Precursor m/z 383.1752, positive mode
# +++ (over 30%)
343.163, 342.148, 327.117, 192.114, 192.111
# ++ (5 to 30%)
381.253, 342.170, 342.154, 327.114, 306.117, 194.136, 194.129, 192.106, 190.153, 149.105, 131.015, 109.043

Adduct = [M+Na]+
Formula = C20H28N2O2S
Fragments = 343.163 C20H25NO2S+, 342.170 C18H27N2NaOS+, 342.154 C20H24NO2S+, 327.114 C16H20N2NaO2S+, 192.114 C12H16O2+
Neutral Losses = C4H8 (butene) to 327.114
Smiles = CC(C)(C)OC(=O)C(NCc1csc(C(C)(C)C)n1)c1ccccc1
Instrument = Bruker timsTOF Pro 2
Collision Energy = 20/40/60 eV combined
Ccs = 197.0
